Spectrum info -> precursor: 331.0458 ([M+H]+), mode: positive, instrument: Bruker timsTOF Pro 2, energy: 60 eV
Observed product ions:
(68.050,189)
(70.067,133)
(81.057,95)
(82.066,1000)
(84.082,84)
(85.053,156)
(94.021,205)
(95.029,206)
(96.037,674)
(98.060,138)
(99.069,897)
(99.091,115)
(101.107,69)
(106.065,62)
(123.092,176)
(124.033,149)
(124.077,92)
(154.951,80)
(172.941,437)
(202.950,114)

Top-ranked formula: C13H16BrFN2O2. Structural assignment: O=C(COc1ccc(Br)cc1F)N1CCCNCC1.
